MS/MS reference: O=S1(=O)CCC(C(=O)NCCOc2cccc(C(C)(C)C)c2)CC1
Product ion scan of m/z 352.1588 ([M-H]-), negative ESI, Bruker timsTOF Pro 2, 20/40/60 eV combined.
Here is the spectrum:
```
(133.0658,15%)
(134.0734,10%)
(149.0969,100%)
(352.1605,3%)
```
